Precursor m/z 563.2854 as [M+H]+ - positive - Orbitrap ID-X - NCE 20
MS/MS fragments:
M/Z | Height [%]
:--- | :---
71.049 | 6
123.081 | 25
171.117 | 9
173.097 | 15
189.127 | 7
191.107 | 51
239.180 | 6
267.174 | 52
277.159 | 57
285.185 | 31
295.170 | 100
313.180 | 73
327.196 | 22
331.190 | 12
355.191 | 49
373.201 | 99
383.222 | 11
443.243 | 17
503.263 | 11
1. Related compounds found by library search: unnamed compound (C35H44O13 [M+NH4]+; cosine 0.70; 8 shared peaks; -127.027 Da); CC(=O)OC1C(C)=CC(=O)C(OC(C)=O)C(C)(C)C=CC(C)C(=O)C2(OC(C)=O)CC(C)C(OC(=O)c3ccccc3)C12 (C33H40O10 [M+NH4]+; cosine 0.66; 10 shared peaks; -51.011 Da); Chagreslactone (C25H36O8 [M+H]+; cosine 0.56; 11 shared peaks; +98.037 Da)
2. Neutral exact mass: 562.2778
3. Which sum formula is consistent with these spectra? C30H42O10
4. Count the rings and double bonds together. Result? 10
5. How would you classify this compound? Diterpenoids
6. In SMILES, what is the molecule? CCCC(=O)OC1C(C)CC2(OC(C)=O)C(=O)C3(C)C4CC(C)(C)C(OC(C)=O)C4C(=O)C3(C)C(OC(C)=O)C12
